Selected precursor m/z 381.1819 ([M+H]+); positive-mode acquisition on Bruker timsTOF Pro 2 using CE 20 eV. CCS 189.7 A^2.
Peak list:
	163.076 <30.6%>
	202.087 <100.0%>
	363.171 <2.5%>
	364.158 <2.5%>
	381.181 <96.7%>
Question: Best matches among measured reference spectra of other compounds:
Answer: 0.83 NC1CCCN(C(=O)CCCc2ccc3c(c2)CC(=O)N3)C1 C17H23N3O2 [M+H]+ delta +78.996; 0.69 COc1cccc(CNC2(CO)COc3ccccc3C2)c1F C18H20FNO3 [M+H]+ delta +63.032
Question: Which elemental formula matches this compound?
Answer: C22H24N2O4
Question: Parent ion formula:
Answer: C22H25N2O4+
Question: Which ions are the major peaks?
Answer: 202.087 C12H12NO2+, 163.076 C10H11O2+
Question: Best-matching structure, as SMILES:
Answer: O=C(NCCc1ccc2c(c1)OCCO2)c1cccc(CN2CCCC2=O)c1
